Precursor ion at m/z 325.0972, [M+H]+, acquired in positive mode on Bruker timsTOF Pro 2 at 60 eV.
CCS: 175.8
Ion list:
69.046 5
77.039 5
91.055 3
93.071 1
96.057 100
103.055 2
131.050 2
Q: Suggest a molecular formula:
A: C13H16N4O4S
Q: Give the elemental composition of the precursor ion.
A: C13H17N4O4S+
Q: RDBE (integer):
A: 8
Q: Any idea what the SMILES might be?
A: Cc1ccc(S(=O)(=O)NCc2cnn(C)n2)c(C)c1C(=O)O
Q: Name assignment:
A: 2,6-dimethyl-3-{[(2-methyl-2H-1,2,3-triazol-4-yl)methyl]sulfamoyl}benzoic acid
